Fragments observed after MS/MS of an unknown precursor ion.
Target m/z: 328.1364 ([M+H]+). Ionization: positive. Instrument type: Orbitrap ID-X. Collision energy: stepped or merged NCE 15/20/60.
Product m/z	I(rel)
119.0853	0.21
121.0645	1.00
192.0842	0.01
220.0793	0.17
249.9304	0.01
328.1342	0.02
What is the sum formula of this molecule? C19H21NO2S. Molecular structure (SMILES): CCc1ccc(C2SCC(=O)N2Cc2ccc(OC)cc2)cc1.
